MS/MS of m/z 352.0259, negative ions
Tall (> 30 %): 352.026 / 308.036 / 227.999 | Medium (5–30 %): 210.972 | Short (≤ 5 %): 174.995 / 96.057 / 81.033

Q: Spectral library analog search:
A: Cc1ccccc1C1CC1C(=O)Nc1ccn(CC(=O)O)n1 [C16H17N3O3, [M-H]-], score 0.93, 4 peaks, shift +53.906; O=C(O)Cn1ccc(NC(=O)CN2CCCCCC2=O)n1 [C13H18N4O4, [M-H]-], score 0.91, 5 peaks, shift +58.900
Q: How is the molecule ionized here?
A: [M-H]-
Q: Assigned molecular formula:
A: C15H13Cl2N3O3
Q: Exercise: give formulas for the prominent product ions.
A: 308.036 C14H12Cl2N3O-; 227.999 C10H8Cl2NO-; 210.972 C10H5Cl2O-
Q: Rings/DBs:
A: 10
Q: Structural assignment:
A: O=C(O)Cn1ccc(NC(=O)C2CC2c2ccc(Cl)cc2Cl)n1
Q: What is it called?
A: 2-{3-[2-(2,4-dichlorophenyl)cyclopropaneamido]-1H-pyrazol-1-yl}acetic acid
Q: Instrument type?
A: Bruker timsTOF Pro 2
Q: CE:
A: stepped 20/40/60 eV
Q: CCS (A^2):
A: 256.3
